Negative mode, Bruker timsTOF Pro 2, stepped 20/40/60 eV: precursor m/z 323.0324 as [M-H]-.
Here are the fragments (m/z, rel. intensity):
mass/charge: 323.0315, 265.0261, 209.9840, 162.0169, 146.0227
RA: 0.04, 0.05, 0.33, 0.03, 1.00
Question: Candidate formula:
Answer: C11H11F3N2O4S
Question: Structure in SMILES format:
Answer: C=CCN(CC(=O)O)S(=O)(=O)c1cccnc1C(F)(F)F
Question: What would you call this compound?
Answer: 2-[N-(prop-2-en-1-yl)-2-(trifluoromethyl)pyridine-3-sulfonamido]acetic acid
